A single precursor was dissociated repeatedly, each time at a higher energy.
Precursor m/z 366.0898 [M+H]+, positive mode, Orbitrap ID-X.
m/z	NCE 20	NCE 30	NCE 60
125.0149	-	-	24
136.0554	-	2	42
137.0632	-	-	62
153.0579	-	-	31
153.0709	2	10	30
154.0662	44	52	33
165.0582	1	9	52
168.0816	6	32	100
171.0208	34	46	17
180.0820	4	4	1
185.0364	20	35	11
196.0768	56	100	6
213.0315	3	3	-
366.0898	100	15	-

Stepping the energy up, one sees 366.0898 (C18H18ClFNO4+) lose its lead to 168.0816 (C9H11FNO+).
{"fragments": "196.0768 C10H11FNO2+, 185.0364 C9H10ClO2+, 171.0208 C8H8ClO2+, 168.0816 C9H11FNO+, 165.0582 C9H8FNO+, 154.0662 C8H9FNO+, 153.0579 C8H8FNO+, 137.0632 C8H8FN+", "formula": "C18H17ClFNO4", "smiles": "COc1ccc(N2Cc3cc(Cl)cc(OC)c3OC(C)C2=O)cc1F"}
